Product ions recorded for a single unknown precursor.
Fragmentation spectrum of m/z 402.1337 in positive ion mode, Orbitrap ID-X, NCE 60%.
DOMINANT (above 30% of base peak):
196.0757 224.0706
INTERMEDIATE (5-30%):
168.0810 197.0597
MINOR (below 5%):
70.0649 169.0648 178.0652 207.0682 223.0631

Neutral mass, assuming [M+H]+: 402.1337 - 1.0073 = 401.1264 Da.
Mass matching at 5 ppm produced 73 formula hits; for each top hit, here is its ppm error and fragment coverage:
C24H19NO5 +0.3 ppm, 100%
C17H19N7O3S -1.5 ppm, 100%
C19H20ClN5O3 +2.4 ppm, 100%
C21H20FNO6 -2.6 ppm, 100%
Parsimony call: C24H19NO5 (+0.3 ppm, RDBE 16) beats C17H19N7O3S, which covers the fragments equally but needs more heteroatom kinds.
Annotated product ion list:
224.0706 C14H10NO2+, loss of C10H10O3
223.0631 C14H9NO2+, loss of C10H11O3
207.0682 C14H9NO+, loss of C10H11O4
196.0757 C13H10NO+, loss of C11H10O4
Final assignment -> Oxyphenisatin acetate, C24H19NO5, CC(=O)Oc1ccc(C2(c3ccc(OC(C)=O)cc3)C(=O)Nc3ccccc32)cc1
